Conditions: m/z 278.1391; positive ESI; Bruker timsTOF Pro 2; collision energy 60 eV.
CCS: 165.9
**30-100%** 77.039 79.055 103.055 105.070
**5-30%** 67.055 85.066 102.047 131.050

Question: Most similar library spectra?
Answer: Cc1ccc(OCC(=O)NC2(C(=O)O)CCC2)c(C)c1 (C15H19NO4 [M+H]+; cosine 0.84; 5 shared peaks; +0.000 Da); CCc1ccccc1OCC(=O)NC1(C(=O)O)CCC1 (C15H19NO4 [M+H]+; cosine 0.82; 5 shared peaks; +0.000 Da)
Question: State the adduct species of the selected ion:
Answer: [M+H]+
Question: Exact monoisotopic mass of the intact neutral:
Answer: 277.1314
Question: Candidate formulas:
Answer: C15H19NO4 (+1.5 ppm), C13H24FNS2 (-5.8 ppm), C10H19F4NO3 (+6.2 ppm), C6H18F3N7S (+7.8 ppm); 15 CHNOPSFCl formulas within 10 ppm
Question: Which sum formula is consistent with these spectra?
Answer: C15H19NO4
Question: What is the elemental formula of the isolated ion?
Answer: C15H20NO4+
Question: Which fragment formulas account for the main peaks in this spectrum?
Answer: 131.050 C9H7O+, 105.070 C8H9+, 103.055 C8H7+, 102.047 C8H6+, 85.066 C5H9O+, 79.055 C6H7+, 77.039 C6H5+, 67.055 C5H7+
Question: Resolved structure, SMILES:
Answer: CC1CCC(C(=O)NCCc2ccc(C(=O)O)cc2)O1
